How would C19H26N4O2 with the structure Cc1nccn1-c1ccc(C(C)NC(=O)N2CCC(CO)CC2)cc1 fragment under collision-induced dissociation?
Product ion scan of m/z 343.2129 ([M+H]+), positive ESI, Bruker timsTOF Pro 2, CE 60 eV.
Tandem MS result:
117.0704 [3.8], 118.0665 [10.5], 144.0814 [11.3], 158.0843 [100.0], 184.0875 [22.9], 185.0943 [12.3], 185.1083 [82.9], 228.1135 [43.8]
CCS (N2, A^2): 194.8
